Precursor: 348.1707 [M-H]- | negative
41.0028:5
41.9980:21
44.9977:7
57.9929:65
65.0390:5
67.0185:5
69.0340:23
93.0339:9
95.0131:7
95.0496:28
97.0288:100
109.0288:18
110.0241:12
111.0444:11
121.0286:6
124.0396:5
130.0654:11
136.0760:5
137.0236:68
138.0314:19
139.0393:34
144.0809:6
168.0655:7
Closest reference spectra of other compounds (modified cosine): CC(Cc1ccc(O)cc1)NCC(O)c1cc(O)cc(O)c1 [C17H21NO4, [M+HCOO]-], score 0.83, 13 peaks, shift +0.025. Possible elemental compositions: C13H24F5N3O2 (-2.6 ppm), C21H23N3O2 (-3.0 ppm), C12H25FN7O2P (-3.3 ppm), C14H23N9S (-5.0 ppm); 19 CHNOPSFCl formulas within 5 ppm. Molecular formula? C21H23N3O2. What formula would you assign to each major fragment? 144.0809 C10H10N-; 130.0654 C9H8N-; 57.9929 CNO2-; 44.9977 CHO2-; 41.9980 CNO-. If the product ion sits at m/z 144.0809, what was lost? C11H12N2O2. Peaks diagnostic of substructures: 41.9980 = cyanate. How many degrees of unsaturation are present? 12. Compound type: Organoheterocyclic compounds > Indoles and derivatives > Tryptamines and derivatives. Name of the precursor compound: Panobinostat. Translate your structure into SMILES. Cc1[nH]c2ccccc2c1CCNCc1ccc(C=CC(=O)NO)cc1. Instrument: Orbitrap ID-X. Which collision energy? NCE 60.
